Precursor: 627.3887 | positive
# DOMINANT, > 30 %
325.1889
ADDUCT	[2M+Na]+
NEUTRAL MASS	302.1994
FORMULA	C18H26N2O2
PRECURSOR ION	C36H52N4NaO4+
FRAGMENTS	325.1889 C18H26N2NaO2+
INSTRUMENT	Bruker timsTOF Pro 2
COLLISION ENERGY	20 eV
CCS	242.3
